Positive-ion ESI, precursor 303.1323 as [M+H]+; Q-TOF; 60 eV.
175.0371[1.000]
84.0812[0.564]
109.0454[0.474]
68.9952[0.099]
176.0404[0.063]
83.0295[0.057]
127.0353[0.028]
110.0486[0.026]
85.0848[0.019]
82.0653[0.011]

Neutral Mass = 302.1242
Formula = C14H17F3N2O2
Precursor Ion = C14H18F3N2O2+
Smiles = NC1CCCN(C(=O)Cc2ccc(OC(F)(F)F)cc2)C1
